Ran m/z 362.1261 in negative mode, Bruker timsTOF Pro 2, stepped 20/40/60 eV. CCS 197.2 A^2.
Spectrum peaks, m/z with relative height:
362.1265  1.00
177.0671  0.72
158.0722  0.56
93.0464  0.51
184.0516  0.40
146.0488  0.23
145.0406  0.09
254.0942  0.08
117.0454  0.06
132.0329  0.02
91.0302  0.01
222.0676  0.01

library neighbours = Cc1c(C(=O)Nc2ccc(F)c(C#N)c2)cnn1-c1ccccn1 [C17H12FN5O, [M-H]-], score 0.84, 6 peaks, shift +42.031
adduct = [M-H]-
neutral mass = 363.1331
formula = C19H17N5O3
fragments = 177.0671 C9H9N2O2-; 158.0722 C9H8N3-; 93.0464 C5H5N2-
smiles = COCc1nc2cc(NC(=O)c3cnn(-c4ccccn4)c3C)ccc2o1
name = N-[2-(methoxymethyl)-1,3-benzoxazol-5-yl]-5-methyl-1-(pyridin-2-yl)-1H-pyrazole-4-carboxamide
